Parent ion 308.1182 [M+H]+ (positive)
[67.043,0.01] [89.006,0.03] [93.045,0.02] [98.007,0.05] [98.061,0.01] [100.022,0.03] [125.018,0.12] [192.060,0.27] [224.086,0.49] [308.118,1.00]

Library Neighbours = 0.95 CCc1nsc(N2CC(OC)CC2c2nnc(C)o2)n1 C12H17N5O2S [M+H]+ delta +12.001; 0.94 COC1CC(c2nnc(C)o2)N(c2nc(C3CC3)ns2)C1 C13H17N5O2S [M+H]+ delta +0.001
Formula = C13H17N5O2S
Smiles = COC1CC(c2nc(C)no2)N(c2nc(C3CC3)ns2)C1
Instrument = Bruker timsTOF Pro 2
Collision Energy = stepped 20/40/60 eV
Ccs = 168.9
